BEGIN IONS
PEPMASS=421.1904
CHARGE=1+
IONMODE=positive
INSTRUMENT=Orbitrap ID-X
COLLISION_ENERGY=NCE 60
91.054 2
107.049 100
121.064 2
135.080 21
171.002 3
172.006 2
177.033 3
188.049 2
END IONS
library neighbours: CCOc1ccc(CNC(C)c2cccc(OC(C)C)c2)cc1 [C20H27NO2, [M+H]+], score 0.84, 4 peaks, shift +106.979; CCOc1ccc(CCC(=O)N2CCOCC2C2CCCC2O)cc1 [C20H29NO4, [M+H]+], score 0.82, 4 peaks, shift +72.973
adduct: [M+H]+
formula: C20H28N4O4S
precursor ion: C20H29N4O4S+
diagnostic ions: 107.049 = hydroxybenzyl
groups: amide; sulfonamide; benzene ring; piperidine; imidazole
smiles: CCOc1ccc(CNC(=O)C2CCN(S(=O)(=O)c3cn(CC)cn3)CC2)cc1
name: N-[(4-ETHOXYPHENYL)METHYL]-1-[(1-ETHYL-1H-IMIDAZOL-4-YL)SULFONYL]PIPERIDINE-4-CARBOXAMIDE
